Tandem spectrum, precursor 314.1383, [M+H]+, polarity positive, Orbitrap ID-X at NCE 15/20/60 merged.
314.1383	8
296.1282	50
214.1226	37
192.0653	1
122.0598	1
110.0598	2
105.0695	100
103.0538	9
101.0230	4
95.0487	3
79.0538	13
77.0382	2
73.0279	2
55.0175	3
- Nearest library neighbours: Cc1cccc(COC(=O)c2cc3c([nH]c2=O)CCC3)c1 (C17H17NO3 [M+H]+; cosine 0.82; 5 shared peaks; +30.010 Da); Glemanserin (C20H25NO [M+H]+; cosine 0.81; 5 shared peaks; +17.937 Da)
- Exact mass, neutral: 313.1314
- Formula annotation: C18H19NO4
- how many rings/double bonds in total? 10
- Give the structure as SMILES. O=C(O)CCC(=O)Nc1cccc(OCCc2ccccc2)c1
- Compound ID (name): 4-oxo-4-[3-(2-phenylethoxy)anilino]butanoic acid
